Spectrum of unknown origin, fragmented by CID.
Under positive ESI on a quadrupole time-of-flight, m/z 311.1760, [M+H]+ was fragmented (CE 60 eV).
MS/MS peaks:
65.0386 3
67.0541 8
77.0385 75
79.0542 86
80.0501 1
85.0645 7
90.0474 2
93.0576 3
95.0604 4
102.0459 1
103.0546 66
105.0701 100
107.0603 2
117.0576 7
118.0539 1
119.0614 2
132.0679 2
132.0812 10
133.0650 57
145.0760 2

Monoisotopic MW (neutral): 310.1681
What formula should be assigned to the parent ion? C19H23N2O2+
Dominant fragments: 105.0701 C8H9+, 79.0542 C6H7+, 77.0385 C6H5+
Identify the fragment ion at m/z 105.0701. C8H9+
Interpret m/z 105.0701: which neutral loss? C11H14N2O2
Which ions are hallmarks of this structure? 77.0385 = phenyl
Identify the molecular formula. C19H22N2O2
What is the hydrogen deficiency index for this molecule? 10
Functional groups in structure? amide; benzene ring; pyridine
Annotation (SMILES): CCc1ccc(C(=O)N(CC2CCCO2)c2ccncc2)cc1
Compound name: 4-ethyl-N-[(oxolan-2-yl)methyl]-N-(pyridin-4-yl)benzamide
